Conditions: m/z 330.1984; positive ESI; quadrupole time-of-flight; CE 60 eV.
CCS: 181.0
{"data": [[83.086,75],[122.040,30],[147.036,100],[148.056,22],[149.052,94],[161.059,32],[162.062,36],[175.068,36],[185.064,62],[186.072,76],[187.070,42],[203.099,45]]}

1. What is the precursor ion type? [M+H]+
2. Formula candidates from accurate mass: C19H24FN3O (+2.4 ppm), C18H29ClFNO (-3.2 ppm), C15H30ClF2NO2 (-6.7 ppm), C12H29FN3O4P (+9.6 ppm); 25 CHNOPSFCl formulas within 10 ppm
3. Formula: C19H24FN3O
4. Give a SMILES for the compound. N#Cc1cc(F)ccc1N1CCC(NC(=O)CC2CCCC2)CC1
